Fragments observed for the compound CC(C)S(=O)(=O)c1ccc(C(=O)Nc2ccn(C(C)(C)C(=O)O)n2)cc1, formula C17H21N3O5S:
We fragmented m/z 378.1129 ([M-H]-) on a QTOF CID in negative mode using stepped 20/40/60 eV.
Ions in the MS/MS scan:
strong (>30%): 270.1616 378.1135 226.0548
medium (5-30%): 292.0774 228.0775 212.0825 276.0453 291.0683 185.0595
weak (<5%): 93.0351 108.0206 108.0577 183.0480 145.0405 334.1236 139.9934
Ion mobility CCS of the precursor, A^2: 179.2
